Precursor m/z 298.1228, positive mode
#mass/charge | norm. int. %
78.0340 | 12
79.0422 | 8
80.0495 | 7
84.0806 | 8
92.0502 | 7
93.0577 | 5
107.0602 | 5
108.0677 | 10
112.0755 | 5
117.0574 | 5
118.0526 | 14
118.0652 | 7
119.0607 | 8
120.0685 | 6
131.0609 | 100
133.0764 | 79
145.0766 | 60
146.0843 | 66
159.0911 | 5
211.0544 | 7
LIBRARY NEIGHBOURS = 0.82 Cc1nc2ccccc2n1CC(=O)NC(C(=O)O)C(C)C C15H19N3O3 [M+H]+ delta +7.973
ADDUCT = [M+H]+
NEUTRAL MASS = 297.1147
FORMULA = C13H19N3O3S
PRECURSOR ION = C13H20N3O3S+
FRAGMENTS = 146.0843 C9H10N2+; 145.0766 C9H9N2+; 133.0764 C8H9N2+; 131.0609 C8H7N2+; 118.0526 C7H6N2+
RDBE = 6
GROUPS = lactam, sulfone, pyridine
NAME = 5-[(5-methanesulfonylpyridin-2-yl)(methyl)amino]-1-methylpiperidin-2-one
SMILES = CN1CC(N(C)c2ccc(S(C)(=O)=O)cn2)CCC1=O
INSTRUMENT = Bruker timsTOF Pro 2
COLLISION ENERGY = 60 eV
CCS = 169.4
